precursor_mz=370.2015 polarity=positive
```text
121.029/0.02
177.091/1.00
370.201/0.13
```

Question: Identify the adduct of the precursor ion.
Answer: [M+H]+
Question: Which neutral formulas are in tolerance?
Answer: C22H27NO4 (+0.6 ppm), C17H30F3NO2S (-1.9 ppm), C14H31N3O6S (+2.3 ppm), C12H28FN7O3S (-4.4 ppm), C16H36NO2PS2 (+4.6 ppm); 22 CHNOPSFCl formulas within 5 ppm
Question: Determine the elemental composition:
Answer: C22H27NO4
Question: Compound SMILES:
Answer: C(CC)COc1ccc(C(=O)Nc2ccccc2OCC2CCCO2)cc1
Question: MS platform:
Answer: Orbitrap ID-X
Question: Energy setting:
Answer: NCE 15%
